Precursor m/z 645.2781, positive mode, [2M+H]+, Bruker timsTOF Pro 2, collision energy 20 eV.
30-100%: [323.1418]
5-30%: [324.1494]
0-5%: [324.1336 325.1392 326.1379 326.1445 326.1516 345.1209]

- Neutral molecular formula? C16H22N2O3S
- Which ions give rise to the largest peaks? 323.1418 C16H23N2O3S+
